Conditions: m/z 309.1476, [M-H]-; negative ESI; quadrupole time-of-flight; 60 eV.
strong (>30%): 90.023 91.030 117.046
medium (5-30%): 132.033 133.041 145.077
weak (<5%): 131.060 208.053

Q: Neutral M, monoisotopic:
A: 310.1542
Q: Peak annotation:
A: 133.041 C7H5N2O-, 132.033 C5H2N5-, 117.046 C7H5N2-
Q: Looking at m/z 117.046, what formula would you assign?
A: C7H5N2-
Q: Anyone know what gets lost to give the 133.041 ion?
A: C9H12N4
Q: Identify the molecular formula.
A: C16H18N6O
Q: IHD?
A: 11
Q: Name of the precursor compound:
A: 3-methyl-N-[2-(propylamino)phenyl]-3H-[1,2,3]triazolo[4,5-b]pyridine-6-carboxamide
Q: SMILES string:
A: CCCNc1ccccc1NC(=O)c1cnc2c(c1)nnn2C
